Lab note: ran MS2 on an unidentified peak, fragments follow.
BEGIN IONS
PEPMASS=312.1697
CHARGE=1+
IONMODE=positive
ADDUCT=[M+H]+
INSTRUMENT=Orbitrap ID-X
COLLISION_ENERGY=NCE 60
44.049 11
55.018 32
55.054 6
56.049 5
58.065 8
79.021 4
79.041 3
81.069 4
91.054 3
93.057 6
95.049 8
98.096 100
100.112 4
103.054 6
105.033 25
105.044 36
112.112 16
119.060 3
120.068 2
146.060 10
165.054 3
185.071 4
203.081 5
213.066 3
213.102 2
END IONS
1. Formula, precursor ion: C18H22N3O2+
2. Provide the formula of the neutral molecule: C18H21N3O2
3. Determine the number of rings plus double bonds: 10
4. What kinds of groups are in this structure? amide; benzene ring; pyrimidine
5. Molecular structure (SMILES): O=C(Cn1cnc(-c2ccccc2)cc1=O)N1CCCCCC1
